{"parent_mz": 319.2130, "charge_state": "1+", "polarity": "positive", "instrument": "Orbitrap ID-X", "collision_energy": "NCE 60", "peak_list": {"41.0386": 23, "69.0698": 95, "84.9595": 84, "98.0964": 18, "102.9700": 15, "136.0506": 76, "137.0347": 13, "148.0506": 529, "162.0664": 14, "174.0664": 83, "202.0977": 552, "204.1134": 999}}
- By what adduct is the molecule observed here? [M+H]+
- Monoisotopic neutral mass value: 318.2056
- Proposed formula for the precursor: C17H27N4O2+
- Fragment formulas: 204.1134 C11H14N3O+; 202.0977 C11H12N3O+; 148.0506 C7H6N3O+
- formula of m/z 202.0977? C11H12N3O+
- Interpret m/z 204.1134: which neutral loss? C6H13NO
- What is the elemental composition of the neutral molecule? C17H26N4O2
- double_bond_equivalents: 7
- What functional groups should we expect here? alcohol; aniline nitrogen; urea; pyridine; piperidine; pyrrolidine
- Which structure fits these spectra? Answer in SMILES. CCC1(O)CCN(C(=O)Nc2ccc(N3CCCCC3)nc2)C1
- Title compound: 3-ethyl-3-hydroxy-N-[6-(piperidin-1-yl)pyridin-3-yl]pyrrolidine-1-carboxamide
